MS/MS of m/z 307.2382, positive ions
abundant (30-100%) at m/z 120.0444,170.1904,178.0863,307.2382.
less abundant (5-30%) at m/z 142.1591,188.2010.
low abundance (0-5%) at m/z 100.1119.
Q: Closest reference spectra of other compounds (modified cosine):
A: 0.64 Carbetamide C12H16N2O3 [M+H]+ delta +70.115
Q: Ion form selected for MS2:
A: [M+H]+
Q: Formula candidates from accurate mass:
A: C18H30N2O2 (+0.6 ppm), C15H31FN2O3 (-3.1 ppm), C16H35O3P (-4.8 ppm); 5 CHNOPSFCl formulas within 5 ppm
Q: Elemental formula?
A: C18H30N2O2
Q: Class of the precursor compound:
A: Benzoic acids and derivatives
Q: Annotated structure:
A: CCCCN(CCCC)CCCOC(=O)c1ccc(N)cc1
Q: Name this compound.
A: butacaine
Q: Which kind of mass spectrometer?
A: Orbitrap ID-X
Q: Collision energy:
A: NCE 20%
